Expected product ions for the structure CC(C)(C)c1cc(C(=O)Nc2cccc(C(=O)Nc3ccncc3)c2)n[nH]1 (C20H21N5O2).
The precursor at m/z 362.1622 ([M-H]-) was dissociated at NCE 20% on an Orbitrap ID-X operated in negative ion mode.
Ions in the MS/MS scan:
362.1623 (100) (C20H20N5O2-) / 319.1565 (20) / 238.0618 (3) (C13H8N3O2-) / 44.9977 (19)
